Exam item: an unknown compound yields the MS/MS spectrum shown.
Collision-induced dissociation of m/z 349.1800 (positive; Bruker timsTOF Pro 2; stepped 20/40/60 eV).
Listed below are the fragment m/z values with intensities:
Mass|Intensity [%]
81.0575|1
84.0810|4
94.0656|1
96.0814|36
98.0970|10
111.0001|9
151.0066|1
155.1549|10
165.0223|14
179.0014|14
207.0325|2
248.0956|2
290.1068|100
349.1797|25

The [M+H]+ assignment implies a neutral mass of 349.1800 - 1.0073 = 348.1727 Da.
How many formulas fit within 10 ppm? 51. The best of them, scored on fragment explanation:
C13H22F2N6O3 +1.7 ppm, 92%
C15H28N2O5S +2.4 ppm, 95%
C18H25ClN4O +3.0 ppm, 100%
C17H25N4O2P +3.5 ppm, 93%
We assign C18H25ClN4O, which fits the MS/MS peaks best (+3.0 ppm; RDBE = 8).
Annotated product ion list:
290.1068 C15H17ClN3O+, loss of C3H9N
179.0014 C8H4ClN2O+, loss of C10H22N2
165.0223 C8H6ClN2+, loss of C10H20N2O
155.1549 C9H19N2+, loss of C9H7ClN2O
111.0001 C6H4Cl+, loss of C12H22N4O
98.0970 C6H12N+, loss of C12H14ClN3O
96.0814 C6H10N+, loss of C12H16ClN3O
Annotated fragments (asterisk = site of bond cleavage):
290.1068 *C1CCCN(CCc2nc(-c3cccc(Cl)c3)no2)C1
179.0014 *c1nc(-c2cccc(Cl)c2)no1
155.1549 *CN1CCCC(NC(C)C)C1
111.0001 *c1cccc(Cl)c1
The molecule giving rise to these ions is CC(C)NC1CCCN(CCc2nc(-c3cccc(Cl)c3)no2)C1 (C18H25ClN4O).
